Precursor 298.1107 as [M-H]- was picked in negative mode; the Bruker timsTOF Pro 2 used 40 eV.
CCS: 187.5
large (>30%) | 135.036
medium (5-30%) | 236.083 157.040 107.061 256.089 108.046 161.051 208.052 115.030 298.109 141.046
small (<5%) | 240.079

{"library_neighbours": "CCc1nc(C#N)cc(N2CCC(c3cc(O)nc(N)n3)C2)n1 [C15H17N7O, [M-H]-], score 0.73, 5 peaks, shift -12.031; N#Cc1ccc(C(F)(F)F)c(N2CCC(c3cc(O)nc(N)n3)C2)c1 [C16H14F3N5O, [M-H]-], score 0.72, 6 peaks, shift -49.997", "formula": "C15H14FN5O", "precursor_ion": "C15H13FN5O-", "smiles": "N#Cc1ccc(N2CCC(c3cc(O)nc(N)n3)C2)c(F)c1"}
